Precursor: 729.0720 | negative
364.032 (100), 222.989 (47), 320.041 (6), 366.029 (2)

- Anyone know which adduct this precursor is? [2M-H]-
- Mass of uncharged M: 365.0392
- Best-fit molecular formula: C16H15NO5S2
- How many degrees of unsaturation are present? 10
- What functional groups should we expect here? carboxylic acid, amide, sulfone, benzene ring, pyrrolidine, thiophene
- Annotated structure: O=C(O)C1CCN(C(=O)c2ccc(S(=O)(=O)c3ccccc3)s2)C1
- Compound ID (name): 1-[5-(benzenesulfonyl)thiophene-2-carbonyl]pyrrolidine-3-carboxylic acid
- Instrument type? Bruker timsTOF Pro 2
- CE: 40 eV
- CCS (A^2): 240.7
